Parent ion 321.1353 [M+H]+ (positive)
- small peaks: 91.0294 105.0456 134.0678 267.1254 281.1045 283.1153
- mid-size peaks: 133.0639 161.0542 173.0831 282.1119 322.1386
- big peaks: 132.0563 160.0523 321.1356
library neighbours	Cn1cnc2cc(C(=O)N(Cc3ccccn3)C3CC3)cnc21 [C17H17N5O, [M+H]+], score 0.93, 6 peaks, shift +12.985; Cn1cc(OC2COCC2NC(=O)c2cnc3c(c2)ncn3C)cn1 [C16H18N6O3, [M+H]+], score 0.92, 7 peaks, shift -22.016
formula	C18H16N4O2
fragments	282.1119 C15H14N4O2+; 173.0831 C9H9N4+; 160.0523 C8H6N3O+; 133.0639 C9H9O+; 132.0563 C7H6N3+
smiles	C#CCOc1ccc(N(C)C(=O)c2cnc3c(c2)ncn3C)cc1
instrument	Bruker timsTOF Pro 2
collision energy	stepped 20/40/60 eV
ccs	181.4
